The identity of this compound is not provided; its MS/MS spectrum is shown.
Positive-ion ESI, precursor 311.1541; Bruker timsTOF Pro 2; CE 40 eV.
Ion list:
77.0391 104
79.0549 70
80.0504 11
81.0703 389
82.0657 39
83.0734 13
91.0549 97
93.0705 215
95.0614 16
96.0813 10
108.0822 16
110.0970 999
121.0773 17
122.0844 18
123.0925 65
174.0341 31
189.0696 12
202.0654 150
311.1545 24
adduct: [M+H]+
formula: C14H22N4O2S
smiles: Cn1nc(C2CC2)cc1S(=O)(=O)NC12CCCC1CNC2
